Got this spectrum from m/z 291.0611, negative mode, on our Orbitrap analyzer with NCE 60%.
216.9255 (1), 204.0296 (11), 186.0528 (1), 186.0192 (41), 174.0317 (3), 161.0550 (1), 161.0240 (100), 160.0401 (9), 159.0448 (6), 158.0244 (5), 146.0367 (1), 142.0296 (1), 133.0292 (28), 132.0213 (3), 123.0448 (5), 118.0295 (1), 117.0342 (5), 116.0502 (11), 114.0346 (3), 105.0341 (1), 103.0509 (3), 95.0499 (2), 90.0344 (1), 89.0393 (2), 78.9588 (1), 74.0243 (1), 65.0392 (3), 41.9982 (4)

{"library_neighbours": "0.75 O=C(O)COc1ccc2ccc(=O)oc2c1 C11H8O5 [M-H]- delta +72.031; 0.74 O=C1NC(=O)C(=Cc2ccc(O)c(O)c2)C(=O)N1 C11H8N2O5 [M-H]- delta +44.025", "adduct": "[M-H]-", "candidate_formulas": "C8H13ClN6O4 (-1.0 ppm), C11H17ClF4S (+2.8 ppm), C13H12N2O6 (-4.0 ppm); 26 CHNOPSFCl formulas within 5 ppm", "formula": "C13H12N2O6", "precursor_ion": "C13H11N2O6-", "fragments": "186.0192 C10H4NO3-, 161.0240 C9H5O3-, 133.0292 C8H5O2-", "groups": "carboxylic acid; amide; phenol; primary amine; benzene ring", "smiles": "NC(CNC(=O)c1cc2ccc(O)cc2oc1=O)C(=O)O", "name": "HADA"}
